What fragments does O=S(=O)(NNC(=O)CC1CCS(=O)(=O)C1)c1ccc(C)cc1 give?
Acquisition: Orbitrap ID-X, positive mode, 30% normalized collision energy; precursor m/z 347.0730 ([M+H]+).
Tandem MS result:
big peaks [30-100%]: 158.027 [C6H8NO2S+], 161.027 [C6H9O3S+] | mid-size peaks [5-30%]: 72.081 [C4H10N+], 109.065, 119.060, 123.024, 133.032 [C5H9O2S+], 155.016 [C7H7O2S+], 157.032 [C7H9O2S+], 175.053 [C6H11N2O2S+], 179.037, 180.012, 276.049 | small peaks [0-5%]: 67.054 [C5H7+]
